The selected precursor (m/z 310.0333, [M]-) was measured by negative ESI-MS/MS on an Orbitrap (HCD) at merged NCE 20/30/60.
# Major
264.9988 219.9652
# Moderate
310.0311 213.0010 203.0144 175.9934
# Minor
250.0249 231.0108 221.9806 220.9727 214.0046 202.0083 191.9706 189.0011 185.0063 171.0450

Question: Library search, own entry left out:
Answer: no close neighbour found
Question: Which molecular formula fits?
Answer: C14H14O4S2
Question: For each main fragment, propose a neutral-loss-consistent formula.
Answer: 264.9988 C12H9O3S2-, 220.9727 C10H5O2S2-, 219.9652 C10H4O2S2-, 213.0010 C12H5O2S-, 189.0011 C10H5O2S-
Question: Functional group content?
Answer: ketone; alcohol; thioether; benzene ring
Question: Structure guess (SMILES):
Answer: O=C1C(SCCO)=C(SCCO)C(=O)c2ccccc21
